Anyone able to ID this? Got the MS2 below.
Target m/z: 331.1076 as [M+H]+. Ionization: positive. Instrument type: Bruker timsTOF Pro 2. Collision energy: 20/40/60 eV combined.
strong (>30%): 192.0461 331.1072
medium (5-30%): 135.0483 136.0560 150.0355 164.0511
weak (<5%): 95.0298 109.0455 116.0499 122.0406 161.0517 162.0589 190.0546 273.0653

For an [M+H]+ ion, the uncharged species has mass 331.1076 - 1.0073 = 330.1003 Da.
formula_candidates=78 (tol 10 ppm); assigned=C15H14F4N2O2; error=+3.6 ppm; rdbe=8
The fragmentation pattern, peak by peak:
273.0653 C12H9F4N2O+, loss of C3H6O
192.0461 C10H7FNO2+, loss of C5H8F3N
164.0511 C9H7FNO+, loss of C6H8F3NO
150.0355 C8H5FNO+, loss of C7H10F3NO
136.0560 C8H7FN+, loss of C7H8F3NO2
135.0483 C8H6FN+, loss of C7H9F3NO2
122.0406 C7H5FN+, loss of C8H10F3NO2
Candidate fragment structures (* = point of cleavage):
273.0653 *Nc1cc(F)c(C(=O)N(CC=C)CC(F)(F)F)cc1*
192.0461 *C(=O)c1cc2c(cc1F)NC(=O)CC2
164.0511 *c1cc2c(cc1F)NC(=O)CC2
What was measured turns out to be C=CCN(CC(F)(F)F)C(=O)c1cc2c(cc1F)NC(=O)CC2, i.e. C15H14F4N2O2.
